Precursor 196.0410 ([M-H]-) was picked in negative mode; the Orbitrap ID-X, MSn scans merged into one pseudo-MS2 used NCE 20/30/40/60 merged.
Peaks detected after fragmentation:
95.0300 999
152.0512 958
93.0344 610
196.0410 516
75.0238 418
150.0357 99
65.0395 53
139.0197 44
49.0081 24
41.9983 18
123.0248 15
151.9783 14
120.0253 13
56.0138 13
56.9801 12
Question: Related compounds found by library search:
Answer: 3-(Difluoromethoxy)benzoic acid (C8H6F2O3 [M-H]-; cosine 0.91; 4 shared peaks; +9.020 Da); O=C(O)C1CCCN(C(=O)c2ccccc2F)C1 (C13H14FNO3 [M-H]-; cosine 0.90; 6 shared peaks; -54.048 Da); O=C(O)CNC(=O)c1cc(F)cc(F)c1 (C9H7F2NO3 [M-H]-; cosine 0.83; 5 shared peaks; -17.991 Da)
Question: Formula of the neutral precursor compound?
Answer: C9H8FNO3
Question: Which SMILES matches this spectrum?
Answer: O=C(O)CNC(=O)c1ccc(F)cc1
Question: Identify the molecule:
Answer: p-Fluorohippuric acid
